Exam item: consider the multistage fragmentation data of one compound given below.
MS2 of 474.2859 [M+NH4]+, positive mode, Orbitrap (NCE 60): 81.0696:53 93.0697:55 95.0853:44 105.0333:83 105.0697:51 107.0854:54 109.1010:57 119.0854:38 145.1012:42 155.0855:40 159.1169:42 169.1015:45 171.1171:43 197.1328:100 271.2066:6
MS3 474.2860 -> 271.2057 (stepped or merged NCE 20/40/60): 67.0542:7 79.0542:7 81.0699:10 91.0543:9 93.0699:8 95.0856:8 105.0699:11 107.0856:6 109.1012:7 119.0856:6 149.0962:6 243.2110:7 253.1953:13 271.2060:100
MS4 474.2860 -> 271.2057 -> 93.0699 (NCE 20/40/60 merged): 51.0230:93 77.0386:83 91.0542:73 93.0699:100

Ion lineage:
C27H40NO6+ -(C8H13NO5)-> C19H27O+ -(C12H18O)-> C7H9+
{"formula": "C27H36O6", "class": "Diterpenoids", "smiles": "C=C1C(O)C(OC(=O)c2ccccc2)C2C(C)(C(=O)O)CCCC2(C)C1CCC(C)=CCO", "reported_from": "Scoparia dulcis"}
